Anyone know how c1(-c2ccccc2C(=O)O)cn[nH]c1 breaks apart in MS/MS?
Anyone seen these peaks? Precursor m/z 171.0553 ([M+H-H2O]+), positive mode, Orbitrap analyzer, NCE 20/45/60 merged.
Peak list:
171.0553 (1000) C10H7N2O+
153.0446 (179) C10H5N2+
144.0442 (32)
143.0603 (69) C9H7N2+
142.0523 (34) C9H6N2+
126.0334 (32) C9H4N+
116.0492 (348)
115.0540 (40)
89.0382 (592) C7H5+
63.0226 (31)
